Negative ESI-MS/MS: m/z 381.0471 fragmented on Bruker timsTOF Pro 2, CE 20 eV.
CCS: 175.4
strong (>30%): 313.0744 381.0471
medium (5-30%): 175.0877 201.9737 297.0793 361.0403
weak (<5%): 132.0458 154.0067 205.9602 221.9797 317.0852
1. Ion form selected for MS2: [M-H]-
2. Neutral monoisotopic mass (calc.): 382.0554
3. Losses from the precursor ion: FH (hydrogen fluoride) to 361.0403
4. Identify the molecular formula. C17H16ClFN2O3S
5. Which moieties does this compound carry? lactam; sulfonamide; benzene ring; aryl fluoride; aryl chloride
6. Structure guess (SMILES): O=C1Cc2ccccc2N1CCNS(=O)(=O)Cc1cc(Cl)ccc1F
